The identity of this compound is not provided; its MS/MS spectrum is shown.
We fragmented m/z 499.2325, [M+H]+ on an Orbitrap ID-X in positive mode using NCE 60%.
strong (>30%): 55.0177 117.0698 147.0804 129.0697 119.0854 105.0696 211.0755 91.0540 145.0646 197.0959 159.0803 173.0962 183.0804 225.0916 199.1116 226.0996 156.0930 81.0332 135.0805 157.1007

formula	C28H34O8
np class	Terpenoids / Triterpenoids
smiles	COC(=O)CC1C2(C)C3=C(C)C(c4ccoc4)CC3OC2C(O)C2C(C)(C(=O)OC)C=CC(=O)C21C
name	Deacetylnimbin
reported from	Azadirachta indica
